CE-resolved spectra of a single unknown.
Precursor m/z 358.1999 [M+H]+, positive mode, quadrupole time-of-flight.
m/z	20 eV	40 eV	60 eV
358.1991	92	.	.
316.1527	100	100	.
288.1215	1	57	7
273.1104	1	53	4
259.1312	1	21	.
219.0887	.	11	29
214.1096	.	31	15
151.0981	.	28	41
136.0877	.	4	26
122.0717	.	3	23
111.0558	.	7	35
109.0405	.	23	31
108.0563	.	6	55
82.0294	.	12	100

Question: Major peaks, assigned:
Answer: 316.1527 C14H18N7O2+; 288.1215 C12H14N7O2+; 259.1312 C12H15N6O+; 219.0887 C10H11N4O2+; 151.0981 C7H11N4+; 136.0877 C7H10N3+; 122.0717 C6H8N3+; 111.0558 C5H7N2O+
Question: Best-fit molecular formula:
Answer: C17H23N7O2
Question: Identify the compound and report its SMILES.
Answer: CC(C)n1cnnc1C1CCN(c2c(C#N)c(=O)n(C)c(=O)n2C)CC1
